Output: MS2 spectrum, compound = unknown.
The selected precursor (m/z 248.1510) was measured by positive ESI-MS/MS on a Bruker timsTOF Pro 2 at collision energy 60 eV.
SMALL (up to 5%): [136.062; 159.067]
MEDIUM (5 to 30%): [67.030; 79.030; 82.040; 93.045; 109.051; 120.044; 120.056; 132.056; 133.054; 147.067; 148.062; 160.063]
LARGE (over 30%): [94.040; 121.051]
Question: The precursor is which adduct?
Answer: [M+H]+
Question: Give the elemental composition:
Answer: C12H17N5O
Question: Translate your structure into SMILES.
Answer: CCOCC1CCN(c2nccn3cnnc23)C1
